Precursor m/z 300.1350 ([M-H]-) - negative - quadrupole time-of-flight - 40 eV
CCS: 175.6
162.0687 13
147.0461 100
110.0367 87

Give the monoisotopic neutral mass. 301.1426
Formula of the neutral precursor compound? C16H19N3O3
Molecular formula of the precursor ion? C16H18N3O3-
Connectivity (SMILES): COc1cc2c(cc1OC)CCN(C(=O)c1cc[nH]n1)CC2
Structure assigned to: 7,8-dimethoxy-3-(1H-pyrazole-3-carbonyl)-2,3,4,5-tetrahydro-1H-3-benzazepine
